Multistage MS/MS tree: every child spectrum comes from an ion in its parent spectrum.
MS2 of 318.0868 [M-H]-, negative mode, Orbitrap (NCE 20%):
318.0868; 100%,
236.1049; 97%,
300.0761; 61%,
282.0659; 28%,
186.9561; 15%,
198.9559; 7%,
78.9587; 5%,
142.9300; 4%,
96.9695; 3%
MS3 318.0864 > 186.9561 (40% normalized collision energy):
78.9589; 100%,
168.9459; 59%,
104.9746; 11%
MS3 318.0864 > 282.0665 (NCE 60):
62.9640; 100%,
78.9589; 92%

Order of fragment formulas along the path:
C9H22NO7P2- -(C7H17NO)-> C2H5O6P2-
C9H22NO7P2- -(H4O2)-> C9H18NO5P2-
Q: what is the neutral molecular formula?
C9H23NO7P2
Compound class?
Organic acids and derivatives > Organic phosphonic acids and derivatives > Bisphosphonates
Best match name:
Ibandronic Acid
What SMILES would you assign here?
CCCCCN(C)CCC(O)(P(=O)(O)O)P(=O)(O)O
